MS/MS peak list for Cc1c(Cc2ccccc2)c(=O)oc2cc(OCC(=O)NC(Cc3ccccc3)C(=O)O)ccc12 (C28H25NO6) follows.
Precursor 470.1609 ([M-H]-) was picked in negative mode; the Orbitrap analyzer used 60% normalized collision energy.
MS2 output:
m/z = 147.0442 188.0470 221.0960 223.0754 237.0909 265.0858
rel. int. = 3 2 6 7 7 100
